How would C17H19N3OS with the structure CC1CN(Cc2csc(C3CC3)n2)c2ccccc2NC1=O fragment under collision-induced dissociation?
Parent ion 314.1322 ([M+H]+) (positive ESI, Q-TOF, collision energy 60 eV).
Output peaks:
(68.0505 14%), (70.9960 100%), (92.0499 6%), (98.0063 3%), (105.0579 3%), (111.0264 2%), (119.0611 42%), (123.0144 5%), (126.0375 6%), (130.0659 4%), (133.0770 11%), (137.0306 3%), (138.0379 34%), (145.0767 2%), (156.0687 3%), (157.0765 3%)
Collision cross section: 170.2
